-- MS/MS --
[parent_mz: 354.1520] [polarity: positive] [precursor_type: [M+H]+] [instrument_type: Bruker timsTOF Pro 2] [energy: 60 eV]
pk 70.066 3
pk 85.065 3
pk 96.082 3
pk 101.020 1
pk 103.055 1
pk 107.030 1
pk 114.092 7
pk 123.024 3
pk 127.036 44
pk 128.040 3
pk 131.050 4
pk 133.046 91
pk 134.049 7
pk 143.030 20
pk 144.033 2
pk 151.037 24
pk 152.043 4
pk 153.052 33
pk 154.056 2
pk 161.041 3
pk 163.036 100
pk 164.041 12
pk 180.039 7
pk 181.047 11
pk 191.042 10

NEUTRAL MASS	353.1439
FORMULA	C18H21F2NO4
GROUPS	carboxylic acid; amide; benzene ring; aryl fluoride
SMILES	O=C(O)CCN(CC1CCCO1)C(=O)C1CC1c1cccc(F)c1F
